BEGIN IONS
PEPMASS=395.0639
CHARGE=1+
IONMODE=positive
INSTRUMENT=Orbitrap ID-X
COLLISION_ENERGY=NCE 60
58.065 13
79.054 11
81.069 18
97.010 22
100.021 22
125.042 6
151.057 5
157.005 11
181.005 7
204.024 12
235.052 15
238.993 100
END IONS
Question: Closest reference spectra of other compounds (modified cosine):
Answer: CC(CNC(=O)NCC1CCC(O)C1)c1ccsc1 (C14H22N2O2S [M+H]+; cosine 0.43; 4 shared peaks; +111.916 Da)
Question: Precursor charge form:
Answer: [M+H]+
Question: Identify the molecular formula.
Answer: C18H19ClN2O2S2
Question: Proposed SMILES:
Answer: CC1(C)CC2(CC(c3cccs3)c3cc(Cl)c(O)cc3O2)NC(=S)N1
